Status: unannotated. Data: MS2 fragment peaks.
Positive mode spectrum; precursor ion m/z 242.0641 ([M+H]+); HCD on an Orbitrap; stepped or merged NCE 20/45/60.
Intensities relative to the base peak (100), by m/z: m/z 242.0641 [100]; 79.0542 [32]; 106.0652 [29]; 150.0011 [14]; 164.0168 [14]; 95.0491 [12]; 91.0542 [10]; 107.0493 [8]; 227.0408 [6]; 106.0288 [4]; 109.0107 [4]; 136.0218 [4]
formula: C14H11NOS
smiles: Cc1ccc(-n2sc3ccccc3c2=O)cc1
name: PBIT
